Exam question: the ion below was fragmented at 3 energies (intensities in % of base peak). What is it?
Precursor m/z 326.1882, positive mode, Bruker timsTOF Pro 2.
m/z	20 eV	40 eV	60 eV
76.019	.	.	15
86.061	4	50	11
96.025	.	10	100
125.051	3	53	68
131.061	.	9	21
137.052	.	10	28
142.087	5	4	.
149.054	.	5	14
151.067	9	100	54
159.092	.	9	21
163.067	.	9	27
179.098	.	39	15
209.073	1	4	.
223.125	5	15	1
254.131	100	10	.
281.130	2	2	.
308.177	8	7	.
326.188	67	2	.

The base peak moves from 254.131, C12H17FN3O2+, at the lowest energy to 96.025, C5H3FN+, at the highest.
Adduct	[M+H]+
Fragments	254.131 C12H17FN3O2+, 223.125 C12H16FN2O+, 179.098 C10H12FN2+, 163.067 C9H8FN2+, 159.092 C10H11N2+, 151.067 C8H8FN2+, 149.054 C8H6FN2+, 137.052 C7H6FN2+
Formula	C16H24FN3O3
Smiles	c1ccnc(N2CC(COCC(=O)N(C)C)OC(C)(C)C2)c1F
Name	2-{[4-(3-fluoropyridin-2-yl)-6,6-dimethylmorpholin-2-yl]methoxy}-N,N-dimethylacetamide
